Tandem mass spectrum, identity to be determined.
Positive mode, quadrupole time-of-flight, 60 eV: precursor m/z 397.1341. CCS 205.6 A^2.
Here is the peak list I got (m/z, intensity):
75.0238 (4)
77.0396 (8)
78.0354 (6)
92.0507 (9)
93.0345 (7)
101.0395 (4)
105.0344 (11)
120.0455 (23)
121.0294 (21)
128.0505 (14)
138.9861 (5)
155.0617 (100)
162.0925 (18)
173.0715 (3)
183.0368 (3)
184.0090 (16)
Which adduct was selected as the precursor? [M+H]+
What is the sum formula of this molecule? C20H20N4O3S
Structure, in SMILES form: c1cc(-c2ccccn2)cnc1NC(=O)c1ccc(S(=O)(=O)NC(C)C)cc1
